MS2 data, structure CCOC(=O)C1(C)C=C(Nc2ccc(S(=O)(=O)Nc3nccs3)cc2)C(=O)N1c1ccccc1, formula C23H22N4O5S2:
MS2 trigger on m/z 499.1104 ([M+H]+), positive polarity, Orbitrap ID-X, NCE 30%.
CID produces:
w (0-5%): m/z 198.0547 216.1020 244.0967 289.0969 326.0722 367.1285 399.1005
m (5-30%): m/z 263.1169 291.1126 294.0997 305.0920 337.1544 351.1334
s (30-100%): m/z 262.1096 335.1387
